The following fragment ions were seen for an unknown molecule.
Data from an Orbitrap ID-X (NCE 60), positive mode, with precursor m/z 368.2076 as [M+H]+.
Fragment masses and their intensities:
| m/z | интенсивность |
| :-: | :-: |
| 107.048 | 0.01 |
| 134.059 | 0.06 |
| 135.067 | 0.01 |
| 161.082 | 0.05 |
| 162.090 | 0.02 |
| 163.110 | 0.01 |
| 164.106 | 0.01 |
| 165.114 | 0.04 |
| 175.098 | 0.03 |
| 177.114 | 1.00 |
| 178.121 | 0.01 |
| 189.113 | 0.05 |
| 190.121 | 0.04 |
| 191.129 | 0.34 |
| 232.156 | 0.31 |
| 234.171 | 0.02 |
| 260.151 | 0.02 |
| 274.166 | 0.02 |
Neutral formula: C20H25N5O2
Which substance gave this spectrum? 1-(4-{2-ETHYL-2H,3H-IMIDAZO[1,2-C]PYRIMIDIN-7-YL}PIPERAZIN-1-YL)-2-PHENOXYETHAN-1-ONE
2D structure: CCC1CN2C=NC(N3CCN(C(=O)COc4ccccc4)CC3)=CC2=N1
